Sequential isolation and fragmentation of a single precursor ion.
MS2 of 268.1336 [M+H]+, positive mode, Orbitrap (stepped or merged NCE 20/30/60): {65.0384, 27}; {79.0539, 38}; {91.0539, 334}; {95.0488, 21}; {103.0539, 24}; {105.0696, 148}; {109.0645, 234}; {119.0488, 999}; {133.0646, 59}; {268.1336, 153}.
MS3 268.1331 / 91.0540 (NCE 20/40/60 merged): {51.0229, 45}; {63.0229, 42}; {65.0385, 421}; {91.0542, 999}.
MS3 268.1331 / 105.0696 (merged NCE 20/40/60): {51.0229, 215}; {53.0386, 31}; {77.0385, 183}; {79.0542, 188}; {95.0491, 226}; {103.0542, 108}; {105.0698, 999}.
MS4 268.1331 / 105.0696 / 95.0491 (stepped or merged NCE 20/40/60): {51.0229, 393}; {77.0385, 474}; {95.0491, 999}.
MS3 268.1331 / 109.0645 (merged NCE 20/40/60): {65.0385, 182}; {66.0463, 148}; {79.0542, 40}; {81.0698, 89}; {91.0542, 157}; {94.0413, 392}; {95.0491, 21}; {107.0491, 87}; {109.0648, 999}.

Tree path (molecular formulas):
C17H18NO2+, minus C10H11NO2 gives C7H7+
C17H18NO2+, minus C9H9NO2 gives C8H9+
C17H18NO2+, minus C10H9NO gives C7H9O+
Question: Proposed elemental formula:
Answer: C17H17NO2
Question: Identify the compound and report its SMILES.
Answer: Cc1cccc(C(=O)NC2COc3ccccc3C2)c1
